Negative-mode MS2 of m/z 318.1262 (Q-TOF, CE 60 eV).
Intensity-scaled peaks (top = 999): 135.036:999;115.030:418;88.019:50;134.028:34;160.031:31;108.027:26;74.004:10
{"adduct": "[M-H]-", "neutral_mass": "319.1332", "precursor_ion": "C16H17FN3O3-", "fragments": "160.031 C8H3FN3-; 135.036 C7H4FN2-; 134.028 C7H3FN2-; 115.030 C7H3N2-", "formula": "C16H18FN3O3", "rdbe": "9", "groups": "ester; amide; benzene ring; piperidine; imidazole; aryl fluoride", "name": "ethyl (3R)-1-(5-fluoro-1H-1,3-benzodiazole-4-carbonyl)piperidine-3-carboxylate", "smiles": "CCOC(=O)C1CCCN(C(=O)c2c(F)ccc3[nH]cnc23)C1"}
